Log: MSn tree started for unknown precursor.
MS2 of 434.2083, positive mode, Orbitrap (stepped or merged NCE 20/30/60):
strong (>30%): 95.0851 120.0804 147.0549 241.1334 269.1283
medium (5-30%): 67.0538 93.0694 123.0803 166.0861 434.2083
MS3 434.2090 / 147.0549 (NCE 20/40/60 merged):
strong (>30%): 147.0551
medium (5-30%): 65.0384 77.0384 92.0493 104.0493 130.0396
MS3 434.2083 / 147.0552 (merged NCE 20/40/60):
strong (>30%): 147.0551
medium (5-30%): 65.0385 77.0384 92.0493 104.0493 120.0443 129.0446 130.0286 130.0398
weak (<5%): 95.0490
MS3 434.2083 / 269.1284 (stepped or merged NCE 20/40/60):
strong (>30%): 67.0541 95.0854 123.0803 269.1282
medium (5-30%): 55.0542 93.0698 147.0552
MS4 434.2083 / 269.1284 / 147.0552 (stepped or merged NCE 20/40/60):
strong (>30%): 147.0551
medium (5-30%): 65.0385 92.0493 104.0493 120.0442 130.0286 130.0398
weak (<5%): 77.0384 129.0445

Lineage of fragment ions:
C25H28N3O4+, minus C17H21NO3 gives C8H7N2O+
C25H28N3O4+, minus C17H21NO3 gives C8H7N2O+
C25H28N3O4+, minus C9H11NO2 gives C16H17N2O2+, minus C8H10O gives C8H7N2O+
Q: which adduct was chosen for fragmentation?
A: [M+H]+
Q: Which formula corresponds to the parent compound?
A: C25H27N3O4
Q: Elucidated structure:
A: O=C(NC(Cc1ccccc1)C(=O)O)C1CCC(Cn2cnc3ccccc3c2=O)CC1
Q: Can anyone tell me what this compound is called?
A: N-()trans-4-)(4-oxoquinazolin-3(4H)-yl)methyl(cyclohexylcarbonyl)-L-phenylalanine
